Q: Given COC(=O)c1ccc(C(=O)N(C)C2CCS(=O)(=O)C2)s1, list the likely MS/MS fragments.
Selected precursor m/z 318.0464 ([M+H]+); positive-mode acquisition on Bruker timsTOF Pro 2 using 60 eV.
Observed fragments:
168.996   999, 97.983   436, 141.001   286, 110.990   225, 113.007   75, 125.978   65, 170.992   55, 192.064   54, 109.982   51, 85.011   44, 84.974   41, 68.980   39, 69.987   37, 97.010   33, 81.987   33, 82.996   25
